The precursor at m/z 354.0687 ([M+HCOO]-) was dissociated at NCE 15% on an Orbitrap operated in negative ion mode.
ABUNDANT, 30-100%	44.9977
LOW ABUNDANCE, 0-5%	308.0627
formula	C14H16ClN3OS
smiles	Cc1cc(Cl)cc2sc(N3CCC(C(N)=O)CC3)nc12
